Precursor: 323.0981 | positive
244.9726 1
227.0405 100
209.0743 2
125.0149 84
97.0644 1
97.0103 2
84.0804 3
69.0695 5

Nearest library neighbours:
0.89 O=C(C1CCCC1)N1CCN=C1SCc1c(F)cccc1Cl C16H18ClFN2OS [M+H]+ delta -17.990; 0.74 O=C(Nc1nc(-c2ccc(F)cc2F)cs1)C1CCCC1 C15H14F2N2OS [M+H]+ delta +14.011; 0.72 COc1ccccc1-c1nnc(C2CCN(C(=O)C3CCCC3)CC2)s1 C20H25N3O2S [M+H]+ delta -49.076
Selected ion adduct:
[M+H]+
Exact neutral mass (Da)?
322.0907
Which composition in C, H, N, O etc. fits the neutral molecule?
C16H19ClN2OS
What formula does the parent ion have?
C16H20ClN2OS+
Q: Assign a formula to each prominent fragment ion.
227.0405 C10H12ClN2S+; 125.0149 C7H6Cl+; 84.0804 C5H10N+; 69.0695 C5H9+
Fingerprint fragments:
125.0149 = chlorobenzyl
Moieties:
amide, thioether, benzene ring, aryl chloride
Connectivity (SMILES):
O=C(C1CCCC1)N1CCN=C1SCc1ccc(Cl)cc1
Which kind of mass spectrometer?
Orbitrap ID-X
Energy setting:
NCE 30%
